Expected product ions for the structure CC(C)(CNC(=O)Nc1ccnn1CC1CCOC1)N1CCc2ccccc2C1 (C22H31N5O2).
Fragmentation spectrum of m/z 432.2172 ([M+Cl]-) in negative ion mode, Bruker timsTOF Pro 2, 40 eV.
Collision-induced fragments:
82.0404=16 <C3H4N3->,
136.0821=5,
136.0886=33 <C7H10N3->,
148.0872=6 <C8H10N3->,
166.0988=100 <C8H12N3O->,
396.2423=9 <C22H30N5O2->
CCS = 207.6
